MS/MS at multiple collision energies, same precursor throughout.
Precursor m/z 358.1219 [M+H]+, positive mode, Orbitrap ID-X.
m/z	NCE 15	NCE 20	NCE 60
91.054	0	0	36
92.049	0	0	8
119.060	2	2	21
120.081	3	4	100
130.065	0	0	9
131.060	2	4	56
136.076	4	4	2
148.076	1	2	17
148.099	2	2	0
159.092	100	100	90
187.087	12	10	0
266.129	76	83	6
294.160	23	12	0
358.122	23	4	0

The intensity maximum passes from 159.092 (C10H11N2+) at low energy to 120.081 (C8H10N+) at high energy.
Which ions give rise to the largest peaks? 294.160 C18H20N3O+; 266.129 C16H16N3O+; 187.087 C11H11N2O+; 159.092 C10H11N2+; 148.076 C9H10NO+; 131.060 C8H7N2+; 120.081 C8H10N+; 119.060 C7H7N2+. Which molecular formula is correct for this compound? C18H19N3O3S. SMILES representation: CN(C(=O)CN1c2ccccc2N(C2CC2)S1(=O)=O)c1ccccc1.
